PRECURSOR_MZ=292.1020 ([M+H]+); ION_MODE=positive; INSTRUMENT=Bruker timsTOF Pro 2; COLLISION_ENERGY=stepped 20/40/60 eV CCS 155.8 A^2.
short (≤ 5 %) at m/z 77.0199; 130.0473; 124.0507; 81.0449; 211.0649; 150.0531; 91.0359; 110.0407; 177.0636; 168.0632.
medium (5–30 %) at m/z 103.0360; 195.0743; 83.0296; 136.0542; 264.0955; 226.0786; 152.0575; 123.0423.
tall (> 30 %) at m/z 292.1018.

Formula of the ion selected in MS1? C10H13F3N5O2+. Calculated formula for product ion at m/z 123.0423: C5H6F3+. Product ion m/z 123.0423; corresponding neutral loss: C5H7N5O2. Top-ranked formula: C10H12F3N5O2. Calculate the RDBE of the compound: 6. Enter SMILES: CCC(O)(Cn1cnc2c(nnn2C)c1=O)C(F)(F)F.
